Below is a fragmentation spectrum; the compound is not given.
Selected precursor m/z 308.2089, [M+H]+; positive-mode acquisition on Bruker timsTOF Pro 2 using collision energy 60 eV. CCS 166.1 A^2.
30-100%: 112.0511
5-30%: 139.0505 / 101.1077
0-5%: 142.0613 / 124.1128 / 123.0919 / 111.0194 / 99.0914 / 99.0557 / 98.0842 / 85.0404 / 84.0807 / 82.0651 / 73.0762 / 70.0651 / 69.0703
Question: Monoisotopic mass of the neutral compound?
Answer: 307.2008
Question: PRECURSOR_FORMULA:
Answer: C15H26N5O2+
Question: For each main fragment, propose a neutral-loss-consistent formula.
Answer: 142.0613 C5H8N3O2+, 123.0919 C7H11N2+, 112.0511 C4H6N3O+, 101.1077 C5H13N2+, 98.0842 C5H10N2+, 84.0807 C5H10N+
Question: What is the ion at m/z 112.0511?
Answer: C4H6N3O+
Question: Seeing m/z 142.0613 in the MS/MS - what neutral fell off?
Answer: C10H18N2
Question: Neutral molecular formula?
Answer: C15H25N5O2
Question: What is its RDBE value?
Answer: 6
Question: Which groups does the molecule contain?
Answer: amide; tertiary amine
Question: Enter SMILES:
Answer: C1CCC(N2CCCN(C(=O)Cn3ncn(C)c3=O)CC2)C1
Question: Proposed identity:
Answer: 1-[2-(4-cyclopentyl-1,4-diazepan-1-yl)-2-oxoethyl]-4-methyl-4,5-dihydro-1H-1,2,4-triazol-5-one
